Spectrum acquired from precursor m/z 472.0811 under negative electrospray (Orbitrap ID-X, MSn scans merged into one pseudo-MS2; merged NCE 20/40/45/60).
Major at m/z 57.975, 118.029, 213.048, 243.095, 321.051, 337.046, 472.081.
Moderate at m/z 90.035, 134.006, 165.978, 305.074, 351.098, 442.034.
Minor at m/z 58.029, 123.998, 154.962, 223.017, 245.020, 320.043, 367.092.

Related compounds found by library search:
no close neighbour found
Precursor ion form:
[M-H]-
Elemental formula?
C22H23N3O3S3
Note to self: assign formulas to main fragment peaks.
442.034 C20H16N3O3S3-, 351.098 C20H19N2S2-, 165.978 C7H4NS2-, 58.029 C2H4NO-
State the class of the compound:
Benzenesulfonamides
Assigned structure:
CC(=O)NS(=O)(=O)c1ccc(N=c2ssc3c2-c2cc(C)ccc2N(C)C3(C)C)cc1
